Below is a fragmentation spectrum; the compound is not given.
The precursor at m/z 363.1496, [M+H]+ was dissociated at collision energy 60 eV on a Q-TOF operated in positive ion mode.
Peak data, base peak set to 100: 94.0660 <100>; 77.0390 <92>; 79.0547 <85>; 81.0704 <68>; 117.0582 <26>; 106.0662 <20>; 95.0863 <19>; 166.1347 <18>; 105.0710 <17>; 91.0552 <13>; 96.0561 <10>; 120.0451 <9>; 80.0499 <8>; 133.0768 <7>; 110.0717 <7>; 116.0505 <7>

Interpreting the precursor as [M+H]+ gives M = 363.1496 - 1.0073, i.e. 362.1423 Da.
Formula: C17H22N4O3S, +2.9 ppm, RDBE 9 (one of 93 candidates at 10 ppm).
Candidate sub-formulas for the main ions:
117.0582 C8H7N+, loss of C9H16N3O3S
106.0662 C7H8N+, loss of C10H15N3O3S
95.0863 C7H11+, loss of C10H12N4O3S
94.0660 C6H8N+, loss of C11H15N3O3S
81.0704 C6H9+, loss of C11H14N4O3S
79.0547 C6H7+, loss of C11H16N4O3S
77.0390 C6H5+, loss of C11H18N4O3S; phenyl
Product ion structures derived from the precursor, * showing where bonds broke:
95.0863 *CCC1CCCC1
94.0660 *Nc1ccccc1
81.0704 *CC1CCCC1
79.0547 *c1ccccc1
Record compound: 2-{[3-(2-cyclopentylethyl)-1H-1,2,4-triazol-5-yl]sulfonyl}-N-phenylacetamide [C17H22N4O3S] O=C(CS(=O)(=O)c1nc(CCC2CCCC2)n[nH]1)Nc1ccccc1
